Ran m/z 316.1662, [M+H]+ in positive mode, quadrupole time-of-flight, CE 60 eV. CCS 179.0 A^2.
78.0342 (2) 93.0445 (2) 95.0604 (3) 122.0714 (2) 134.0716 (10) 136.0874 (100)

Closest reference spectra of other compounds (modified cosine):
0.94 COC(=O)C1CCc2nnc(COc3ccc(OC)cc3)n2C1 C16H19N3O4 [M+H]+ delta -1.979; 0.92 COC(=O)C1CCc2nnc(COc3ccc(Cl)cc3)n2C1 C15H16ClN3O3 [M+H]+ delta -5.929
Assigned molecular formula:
C17H21N3O3
Tentative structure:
O(Cc1nnc2n1CC(C(=O)OC)CC2)c1cc(C)cc(C)c1
